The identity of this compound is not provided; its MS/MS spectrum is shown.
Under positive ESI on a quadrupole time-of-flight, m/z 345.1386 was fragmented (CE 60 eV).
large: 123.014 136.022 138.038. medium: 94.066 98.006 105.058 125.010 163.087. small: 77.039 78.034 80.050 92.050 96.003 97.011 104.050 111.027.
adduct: [M+H]+
neutral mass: 344.1307
formula: C17H20N4O2S
rdbe: 10
groups: amide; aniline nitrogen; pyridine; morpholine; thiazole
smiles: C1COCCN1c1ccnc(C(=O)NC(c2nccs2)C2CC2)c1
name: N-[cyclopropyl(1,3-thiazol-2-yl)methyl]-4-(morpholin-4-yl)pyridine-2-carboxamide
